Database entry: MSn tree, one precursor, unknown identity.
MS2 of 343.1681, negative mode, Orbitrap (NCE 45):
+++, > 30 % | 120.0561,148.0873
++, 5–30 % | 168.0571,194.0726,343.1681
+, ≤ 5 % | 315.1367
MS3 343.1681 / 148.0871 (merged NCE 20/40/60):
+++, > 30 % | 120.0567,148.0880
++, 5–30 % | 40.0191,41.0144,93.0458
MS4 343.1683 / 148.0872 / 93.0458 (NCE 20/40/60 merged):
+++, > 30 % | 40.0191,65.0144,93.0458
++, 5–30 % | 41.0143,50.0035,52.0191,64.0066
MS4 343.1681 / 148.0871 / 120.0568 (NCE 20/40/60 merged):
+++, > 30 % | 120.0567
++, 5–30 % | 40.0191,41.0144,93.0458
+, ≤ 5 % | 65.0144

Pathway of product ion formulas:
C17H20FN6O-, minus C9H10FN3O gives C8H10N3-, minus C3H5N gives C5H5N2-
C17H20FN6O-, minus C9H10FN3O gives C8H10N3-, minus C2H4 gives C6H6N3-
ADDUCT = [M-H]-
FORMULA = C17H21FN6O
SMILES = Cc1nc(N2CCN(c3cc(C4CCC4)ncn3)CC2)[nH]c(=O)c1F
